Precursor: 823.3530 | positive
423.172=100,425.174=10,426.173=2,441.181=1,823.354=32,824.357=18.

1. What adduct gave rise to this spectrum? [2M+Na]+
2. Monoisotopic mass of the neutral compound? 400.1821
3. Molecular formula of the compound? C22H28N2O3S
4. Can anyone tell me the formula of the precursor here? C44H56N4NaO6S2+
5. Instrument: Bruker timsTOF Pro 2
6. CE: 20 eV
7. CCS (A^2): 265.4
